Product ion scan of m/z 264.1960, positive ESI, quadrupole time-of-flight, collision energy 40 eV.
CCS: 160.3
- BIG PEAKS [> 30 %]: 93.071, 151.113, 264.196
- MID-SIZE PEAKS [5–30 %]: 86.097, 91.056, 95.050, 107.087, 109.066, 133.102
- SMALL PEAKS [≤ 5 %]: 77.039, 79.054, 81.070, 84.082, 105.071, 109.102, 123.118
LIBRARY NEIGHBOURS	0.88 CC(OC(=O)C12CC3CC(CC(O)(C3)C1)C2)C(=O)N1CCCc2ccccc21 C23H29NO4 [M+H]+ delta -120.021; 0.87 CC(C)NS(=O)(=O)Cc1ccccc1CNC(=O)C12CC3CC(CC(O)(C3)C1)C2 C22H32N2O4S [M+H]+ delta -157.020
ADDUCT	[M+H]+
FORMULA	C16H25NO2
GROUPS	amide, alcohol, piperidine
SMILES	O=C(N1CCCCC1)C12CC3CC(CC(O)(C3)C1)C2
